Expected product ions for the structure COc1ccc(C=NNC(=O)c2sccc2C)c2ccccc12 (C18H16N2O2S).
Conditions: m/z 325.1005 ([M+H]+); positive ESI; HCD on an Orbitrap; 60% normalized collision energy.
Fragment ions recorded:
**intense (above 30% of base peak)** 125.0053 [C6H5OS+],169.0522 [C11H7NO+]
**moderate (5-30%)** 141.0571 [C10H7N+],184.0758 [C12H10NO+]
**faint (below 5%)** 85.0103 [C4H5S+],99.0260 [C5H7S+],112.0213 [C5H6NS+]
